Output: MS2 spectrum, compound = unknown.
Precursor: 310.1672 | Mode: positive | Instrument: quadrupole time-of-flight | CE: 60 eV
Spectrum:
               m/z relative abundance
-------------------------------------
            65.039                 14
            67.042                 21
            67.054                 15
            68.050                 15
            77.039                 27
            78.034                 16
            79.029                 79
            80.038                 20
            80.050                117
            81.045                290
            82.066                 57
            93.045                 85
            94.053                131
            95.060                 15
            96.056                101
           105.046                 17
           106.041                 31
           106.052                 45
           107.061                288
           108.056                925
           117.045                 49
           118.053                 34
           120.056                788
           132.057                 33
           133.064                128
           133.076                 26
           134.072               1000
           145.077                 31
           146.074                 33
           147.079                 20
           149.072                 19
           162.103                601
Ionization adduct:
[M+H]+
MONOISOTOPIC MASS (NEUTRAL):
309.1590
State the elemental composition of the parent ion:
C17H20N5O+
Which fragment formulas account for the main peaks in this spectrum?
162.103 C9H12N3+; 134.072 C7H8N3+; 120.056 C6H6N3+; 108.056 C5H6N3+; 107.061 C6H7N2+; 96.056 C4H6N3+; 81.045 C4H5N2+; 80.050 C5H6N+
Give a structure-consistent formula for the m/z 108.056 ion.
C5H6N3+
Product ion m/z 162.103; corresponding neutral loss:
C8H8N2O
State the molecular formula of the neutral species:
C17H19N5O
DBE:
11
Substructures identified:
aniline nitrogen, benzene ring, piperidine
Identify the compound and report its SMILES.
CN(c1nc2ccccc2o1)C1CCCN(c2cccnn2)C1
